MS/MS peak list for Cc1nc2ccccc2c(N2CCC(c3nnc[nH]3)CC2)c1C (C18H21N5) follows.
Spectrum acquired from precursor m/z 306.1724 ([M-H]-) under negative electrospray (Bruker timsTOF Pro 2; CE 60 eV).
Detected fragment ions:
78.0370 (int. 28);
107.0494 (int. 345) <C5H5N3->;
117.0451 (int. 56) <C7H5N2->;
122.0716 (int. 135) <C6H8N3->;
145.0747 (int. 22);
171.0929 (int. 999) <C11H11N2->
CCS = 179.6
